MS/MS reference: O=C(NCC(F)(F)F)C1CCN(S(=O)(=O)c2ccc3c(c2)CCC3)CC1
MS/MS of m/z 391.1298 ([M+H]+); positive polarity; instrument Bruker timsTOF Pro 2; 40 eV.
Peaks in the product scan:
Tall at m/z 117.070 [C9H9+],181.032 [C9H9O2S+].
Medium at m/z 82.066 [C5H8N+],91.055 [C7H7+],115.055 [C9H7+],145.077,150.053 [C6H7F3N+],210.059,264.105 [C14H18NO2S+].
Short at m/z 94.065 [C6H8N+],98.060 [C5H8NO+],135.081,292.103.
CCS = 182.7
